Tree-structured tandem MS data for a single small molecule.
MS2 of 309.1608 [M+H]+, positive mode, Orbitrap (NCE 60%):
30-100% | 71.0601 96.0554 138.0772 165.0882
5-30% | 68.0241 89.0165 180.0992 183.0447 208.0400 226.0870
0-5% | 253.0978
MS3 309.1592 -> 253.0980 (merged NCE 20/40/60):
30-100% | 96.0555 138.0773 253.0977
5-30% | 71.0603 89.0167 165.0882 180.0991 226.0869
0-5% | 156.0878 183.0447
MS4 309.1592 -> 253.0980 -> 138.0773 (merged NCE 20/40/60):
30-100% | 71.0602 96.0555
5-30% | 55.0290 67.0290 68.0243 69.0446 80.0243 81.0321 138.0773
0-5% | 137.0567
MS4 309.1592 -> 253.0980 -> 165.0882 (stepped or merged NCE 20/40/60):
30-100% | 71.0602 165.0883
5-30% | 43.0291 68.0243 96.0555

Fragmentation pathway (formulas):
C12H21N8S+ -(C4H8)-> C8H13N8S+ -(C3H5N3S)-> C5H8N5+
formula: C12H20N8S
smiles: CCC(C)Nc1nc(N(C)C)nc(-n2cnc(SC)n2)n1
name: N4-(BUTAN-2-YL)-N2,N2-DIMETHYL-6-[3-(METHYLSULFANYL)-1H-1,2,4-TRIAZOL-1-YL]-1,3,5-TRIAZINE-2,4-DIAMINE
